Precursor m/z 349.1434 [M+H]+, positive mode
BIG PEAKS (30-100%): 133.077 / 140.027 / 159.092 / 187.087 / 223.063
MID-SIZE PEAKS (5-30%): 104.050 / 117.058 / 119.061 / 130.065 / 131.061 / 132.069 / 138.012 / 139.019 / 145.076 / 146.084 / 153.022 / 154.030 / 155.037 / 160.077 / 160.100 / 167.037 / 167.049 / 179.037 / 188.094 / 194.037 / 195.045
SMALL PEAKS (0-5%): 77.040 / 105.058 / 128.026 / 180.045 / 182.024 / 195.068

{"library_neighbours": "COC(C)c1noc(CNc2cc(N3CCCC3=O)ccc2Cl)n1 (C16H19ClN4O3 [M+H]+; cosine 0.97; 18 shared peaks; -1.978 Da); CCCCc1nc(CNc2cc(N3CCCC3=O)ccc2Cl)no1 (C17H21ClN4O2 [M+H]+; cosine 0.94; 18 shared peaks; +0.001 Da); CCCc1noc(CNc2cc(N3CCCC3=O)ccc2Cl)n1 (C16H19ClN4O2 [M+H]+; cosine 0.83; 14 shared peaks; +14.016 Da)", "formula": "C17H21ClN4O2", "fragments": "223.063 C11H12ClN2O+, 187.087 C11H11N2O+, 167.037 C8H8ClN2+, 160.100 C10H12N2+, 159.092 C10H11N2+, 155.037 C7H8ClN2+, 140.027 C7H7ClN+, 132.069 C8H8N2+", "smiles": "CC(C)Cc1noc(CNc2cc(N3CCCC3=O)ccc2Cl)n1", "instrument": "Bruker timsTOF Pro 2", "collision_energy": "60 eV", "ccs": "255.2"}
